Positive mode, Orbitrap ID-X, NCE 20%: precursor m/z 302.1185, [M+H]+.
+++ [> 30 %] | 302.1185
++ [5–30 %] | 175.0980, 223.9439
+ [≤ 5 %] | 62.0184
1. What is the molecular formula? C13H15N7S
2. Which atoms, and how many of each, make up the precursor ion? C13H16N7S+
3. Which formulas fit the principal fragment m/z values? 175.0980 C9H11N4+
4. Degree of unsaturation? 10
5. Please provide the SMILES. Cn1ccc2c(N3CCN(c4cnsn4)CC3)ncnc21
